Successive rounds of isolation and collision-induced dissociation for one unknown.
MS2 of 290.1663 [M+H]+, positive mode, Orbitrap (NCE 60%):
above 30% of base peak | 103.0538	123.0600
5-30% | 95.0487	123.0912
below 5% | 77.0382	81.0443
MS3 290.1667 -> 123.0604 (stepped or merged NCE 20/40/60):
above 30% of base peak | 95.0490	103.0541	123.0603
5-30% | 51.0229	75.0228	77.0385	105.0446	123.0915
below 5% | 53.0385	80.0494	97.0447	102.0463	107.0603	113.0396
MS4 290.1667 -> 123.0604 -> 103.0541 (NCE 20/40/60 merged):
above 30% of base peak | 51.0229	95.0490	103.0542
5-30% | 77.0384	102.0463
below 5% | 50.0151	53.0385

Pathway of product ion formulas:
C16H21FN3O+ -(C8H13N3O)-> C8H8F+ -(FH)-> C8H7+
1. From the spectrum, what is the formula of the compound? C16H20FN3O
2. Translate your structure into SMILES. C(C(=O)NC(C)c1ccc(F)cc1)n1cc(C(C)C)cn1
